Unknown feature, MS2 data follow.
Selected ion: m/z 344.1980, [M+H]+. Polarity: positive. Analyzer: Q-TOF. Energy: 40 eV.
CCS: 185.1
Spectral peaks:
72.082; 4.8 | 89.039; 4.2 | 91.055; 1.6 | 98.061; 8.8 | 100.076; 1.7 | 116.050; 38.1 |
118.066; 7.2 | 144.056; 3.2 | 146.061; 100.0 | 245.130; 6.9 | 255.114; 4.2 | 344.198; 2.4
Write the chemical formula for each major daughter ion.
255.114 C15H15N2O2+, 245.130 C14H17N2O2+, 146.061 C9H8NO+, 118.066 C8H8N+, 116.050 C8H6N+, 98.061 C5H8NO+, 89.039 C7H5+, 72.082 C4H10N+
Proposed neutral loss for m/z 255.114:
C4H11NO
What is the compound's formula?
C19H25N3O3
Groups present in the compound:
amide; alcohol; methoxy; tertiary amine; nitrile; benzene ring; piperidine
Output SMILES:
COc1ccc(C#N)cc1CN1CCCC(O)(C(=O)N2CCCC2)C1
